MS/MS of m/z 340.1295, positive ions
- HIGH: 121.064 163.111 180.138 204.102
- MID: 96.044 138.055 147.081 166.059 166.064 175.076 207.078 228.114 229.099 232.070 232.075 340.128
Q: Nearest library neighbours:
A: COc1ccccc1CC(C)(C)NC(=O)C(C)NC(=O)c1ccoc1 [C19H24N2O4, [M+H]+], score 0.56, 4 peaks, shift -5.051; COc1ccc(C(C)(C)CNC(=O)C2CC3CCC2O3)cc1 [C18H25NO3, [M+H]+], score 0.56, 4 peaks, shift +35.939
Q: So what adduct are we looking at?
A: [M+H]+
Q: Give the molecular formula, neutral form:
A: C18H17N3O4
Q: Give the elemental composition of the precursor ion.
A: C18H18N3O4+
Q: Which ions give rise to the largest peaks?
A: 232.070 C11H10N3O3+, 228.114 C13H14N3O+, 204.102 C12H14NO2+, 175.076 C11H11O2+, 166.059 C7H8N3O2+, 147.081 C10H11O+, 121.064 C8H9O+, 96.044 C5H6NO+
Q: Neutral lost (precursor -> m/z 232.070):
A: C7H8O
Q: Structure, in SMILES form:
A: COc1ccc(C2CC2C(=O)NCc2noc(-c3ccco3)n2)cc1
Q: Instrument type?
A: Bruker timsTOF Pro 2
Q: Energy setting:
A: 20 eV
Q: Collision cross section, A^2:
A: 178.7
